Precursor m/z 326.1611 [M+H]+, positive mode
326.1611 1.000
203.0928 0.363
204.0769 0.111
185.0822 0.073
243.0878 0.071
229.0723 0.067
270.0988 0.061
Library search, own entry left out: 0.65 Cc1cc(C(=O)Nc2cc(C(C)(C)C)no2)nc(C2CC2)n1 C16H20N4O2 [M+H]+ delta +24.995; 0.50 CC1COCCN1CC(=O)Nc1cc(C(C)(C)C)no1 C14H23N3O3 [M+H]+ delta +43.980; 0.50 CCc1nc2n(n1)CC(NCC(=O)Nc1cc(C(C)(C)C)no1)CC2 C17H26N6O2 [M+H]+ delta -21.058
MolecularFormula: C17H19N5O2
Composition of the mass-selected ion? C17H20N5O2+
What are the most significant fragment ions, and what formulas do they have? 270.0988 C13H12N5O2+; 203.0928 C10H11N4O+; 185.0822 C10H9N4+
Identity: N-(3-tert-butyl-1,2-oxazol-5-yl)-2-cyclopropylimidazo[1,2-b]pyridazine-6-carboxamide
Write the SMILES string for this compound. o1nc(C(C)(C)C)cc1NC(=O)c1ccc2nc(C3CC3)cn2n1
MS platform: Orbitrap ID-X
Collision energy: NCE 20%
